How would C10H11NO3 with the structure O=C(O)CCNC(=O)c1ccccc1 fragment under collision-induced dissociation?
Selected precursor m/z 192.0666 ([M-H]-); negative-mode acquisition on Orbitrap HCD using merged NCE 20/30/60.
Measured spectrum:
{41.998:0.55[CNO-]  120.045:1.00[C7H6NO-]  192.066:0.31[C10H10NO3-]}
